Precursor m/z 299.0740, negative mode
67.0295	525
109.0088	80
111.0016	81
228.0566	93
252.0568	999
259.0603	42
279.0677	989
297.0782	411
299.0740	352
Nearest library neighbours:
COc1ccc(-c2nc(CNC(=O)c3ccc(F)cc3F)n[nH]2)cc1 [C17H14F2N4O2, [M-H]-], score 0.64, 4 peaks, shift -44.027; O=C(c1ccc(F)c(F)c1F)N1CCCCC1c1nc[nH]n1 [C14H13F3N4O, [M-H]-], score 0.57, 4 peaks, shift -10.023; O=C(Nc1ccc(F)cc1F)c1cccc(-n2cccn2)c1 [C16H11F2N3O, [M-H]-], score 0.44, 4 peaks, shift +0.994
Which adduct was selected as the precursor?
[M-H]-
Formulas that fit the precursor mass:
C17H16O3S (-2.5 ppm), C15H10F2N4O (-3.3 ppm), C9H18ClFN4O2S (-3.4 ppm); 26 CHNOPSFCl formulas within 5 ppm
Composition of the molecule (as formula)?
C15H10F2N4O
Which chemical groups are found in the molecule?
amide; benzene ring; pyridine; pyrazole; aryl fluoride
Annotated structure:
O=C(Nc1cc(F)ccc1F)c1ccc(-n2cccn2)nc1
Which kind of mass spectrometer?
Orbitrap ID-X
Which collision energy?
30% (normalized)
